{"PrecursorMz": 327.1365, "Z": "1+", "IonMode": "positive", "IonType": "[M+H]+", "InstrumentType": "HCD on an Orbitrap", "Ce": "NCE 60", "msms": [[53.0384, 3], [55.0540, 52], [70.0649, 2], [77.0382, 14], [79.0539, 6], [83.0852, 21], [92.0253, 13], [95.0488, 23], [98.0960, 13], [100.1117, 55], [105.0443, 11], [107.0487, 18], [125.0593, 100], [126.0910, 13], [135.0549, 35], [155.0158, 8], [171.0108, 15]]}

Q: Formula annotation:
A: C15H22N2O4S
Q: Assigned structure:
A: COc1cccc(S(=O)(=O)NCC(=O)N2CCCCC2C)c1
